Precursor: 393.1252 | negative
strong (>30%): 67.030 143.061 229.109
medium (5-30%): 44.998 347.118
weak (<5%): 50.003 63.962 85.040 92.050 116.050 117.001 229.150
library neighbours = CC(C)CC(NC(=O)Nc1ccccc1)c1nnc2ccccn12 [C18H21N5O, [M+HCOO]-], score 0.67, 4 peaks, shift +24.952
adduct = [M+HCOO]-
neutral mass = 348.1256
formula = C16H20N4O3S
precursor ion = C17H21N4O5S-
smiles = c1ccc(-n2ccnc2)c(CNC(=O)N(C)C2CCS(=O)(=O)C2)c1
instrument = Orbitrap ID-X
collision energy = NCE 15/20/60 merged
